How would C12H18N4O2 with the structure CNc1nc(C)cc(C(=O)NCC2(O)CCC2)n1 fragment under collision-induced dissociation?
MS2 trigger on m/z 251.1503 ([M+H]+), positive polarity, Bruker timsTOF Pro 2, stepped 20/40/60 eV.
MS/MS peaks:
m/z = 81.046, 95.062, 122.072, 124.087, 149.083, 150.067, 167.093, 168.080, 205.109, 205.145, 215.129, 233.140, 251.151
Int. = 18, 41, 66, 2, 5, 4, 5, 3, 2, 5, 18, 21, 100
